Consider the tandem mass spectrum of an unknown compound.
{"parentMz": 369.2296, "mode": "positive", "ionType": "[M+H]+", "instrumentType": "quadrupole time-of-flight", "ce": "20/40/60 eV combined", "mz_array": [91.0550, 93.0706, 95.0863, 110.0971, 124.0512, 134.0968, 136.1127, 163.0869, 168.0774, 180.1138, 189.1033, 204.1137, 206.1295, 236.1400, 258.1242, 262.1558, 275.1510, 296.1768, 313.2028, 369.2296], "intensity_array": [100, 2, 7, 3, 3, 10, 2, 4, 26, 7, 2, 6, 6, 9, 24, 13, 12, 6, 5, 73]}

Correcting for [M+H]+, the parent compound comes out at 369.2296 - 1.0073 = 368.2223 Da.
Formula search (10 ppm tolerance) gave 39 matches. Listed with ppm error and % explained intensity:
C18H29FN4O3 -0.1 ppm, 81%
C21H28N4O2 +3.0 ppm, 100%
C16H29ClN8 +5.3 ppm, 86%
C18H32N4O2S -6.2 ppm, 81%
Preferred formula C21H28N4O2 -- +3.0 ppm, RDBE 10, strongest fragment support.
Fragment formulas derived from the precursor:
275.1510 C14H19N4O2+, loss of C7H10
262.1558 C14H20N3O2+, loss of C7H9N
258.1242 C14H16N3O2+, loss of C7H13N
236.1400 C12H18N3O2+, loss of C9H11N
168.0774 C7H10N3O2+, loss of C14H19N
134.0968 C9H12N+, loss of C12H17N3O2
91.0550 C7H7+, loss of C14H22N4O2; benzyl/tropylium
Name: 1-benzyl-4-(5-ethyl-1,2,4-oxadiazole-3-carbonyl)-1,4-diazaspiro[5.5]undecane; Formula: C21H28N4O2; SMILES: CCc1nc(C(=O)N2CCN(Cc3ccccc3)C3(CCCCC3)C2)no1
